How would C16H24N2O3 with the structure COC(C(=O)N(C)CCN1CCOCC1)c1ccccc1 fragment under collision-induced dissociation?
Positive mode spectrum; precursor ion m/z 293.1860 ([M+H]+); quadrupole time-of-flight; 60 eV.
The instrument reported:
strong (>30%): 77.0393 91.0549 121.0653
medium (5-30%): 93.0705 100.0763 105.0339
